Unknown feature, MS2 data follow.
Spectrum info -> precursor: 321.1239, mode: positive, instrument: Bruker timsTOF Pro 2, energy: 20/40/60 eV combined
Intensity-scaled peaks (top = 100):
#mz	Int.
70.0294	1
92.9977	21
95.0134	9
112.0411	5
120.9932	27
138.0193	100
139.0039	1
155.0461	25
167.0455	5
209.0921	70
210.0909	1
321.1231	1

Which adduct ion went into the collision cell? [M+H]+
Elemental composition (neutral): C16H17FN2O4
Best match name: N4-[2-(3-fluorophenoxy)butyl]furan-2,4-dicarboxamide
Any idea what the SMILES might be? CCC(CNC(=O)c1coc(C(N)=O)c1)Oc1cccc(F)c1
